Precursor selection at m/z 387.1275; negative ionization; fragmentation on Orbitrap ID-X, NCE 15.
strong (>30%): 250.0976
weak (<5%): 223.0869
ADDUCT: [M-H]-
FORMULA: C22H17FN4O2
FRAGMENTS: 250.0976 C15H12N3O-
SMILES: O=C(Nc1ccccc1F)NC1N=C(c2ccccc2)c2ccccc2NC1=O
